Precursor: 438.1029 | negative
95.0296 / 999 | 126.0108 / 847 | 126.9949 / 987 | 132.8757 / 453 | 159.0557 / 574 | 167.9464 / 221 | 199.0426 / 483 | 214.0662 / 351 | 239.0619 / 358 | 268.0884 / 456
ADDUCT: [M-H]-
FORMULA: C23H19ClFN3O3
FRAGMENTS: 159.0557 C9H7N2O-; 95.0296 C6H4F-
SMILES: CC(=NNC(=O)COc1ccccc1Cl)c1ccc(NC(=O)c2cccc(F)c2)cc1
INSTRUMENT: Orbitrap ID-X
COLLISION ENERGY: NCE 60
